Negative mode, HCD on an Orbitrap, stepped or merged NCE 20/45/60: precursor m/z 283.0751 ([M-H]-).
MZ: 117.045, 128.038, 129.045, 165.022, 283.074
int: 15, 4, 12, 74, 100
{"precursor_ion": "C15H12ClN4-", "fragments": "129.045 C8H5N2-, 128.038 C8H4N2-", "formula": "C15H13ClN4", "rdbe": "11", "groups": "aniline nitrogen, benzene ring, pyrimidine, aryl chloride", "smiles": "Cc1ccc(Nc2nc(N)c3ccccc3n2)cc1Cl", "name": "RPW-24"}
